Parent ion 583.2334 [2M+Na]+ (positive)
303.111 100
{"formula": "C17H16N2O2", "precursor_ion": "C34H32N4NaO4+", "instrument": "Bruker timsTOF Pro 2", "collision_energy": "40 eV", "ccs": "229.8"}
